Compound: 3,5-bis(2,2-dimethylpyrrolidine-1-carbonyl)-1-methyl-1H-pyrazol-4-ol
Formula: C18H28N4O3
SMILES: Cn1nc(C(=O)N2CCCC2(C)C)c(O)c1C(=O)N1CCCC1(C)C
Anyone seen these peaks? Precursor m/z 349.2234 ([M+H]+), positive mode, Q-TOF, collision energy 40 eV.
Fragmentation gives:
83.087 (17), 151.015 (100), 168.041 (36), 169.031 (6), 180.041 (24), 232.109 (21), 250.120 (99), 268.130 (7)
Collision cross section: 187.2
